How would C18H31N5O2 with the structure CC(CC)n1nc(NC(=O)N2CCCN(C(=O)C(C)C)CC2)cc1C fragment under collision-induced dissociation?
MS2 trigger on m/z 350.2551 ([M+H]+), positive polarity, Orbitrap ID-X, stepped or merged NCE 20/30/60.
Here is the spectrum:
dominant, >30%: 124.0501 [C5H6N3O+],171.1491 [C9H19N2O+],180.1131 [C9H14N3O+] | intermediate, 5-30%: 57.0696 [C4H9+],101.1069 [C5H13N2+],126.0657 [C5H8N3O+],127.0862 [C6H11N2O+],128.1067 [C7H14NO+],350.2552 [C18H32N5O2+] | minor, <5%: 58.0648 [C3H8N+]
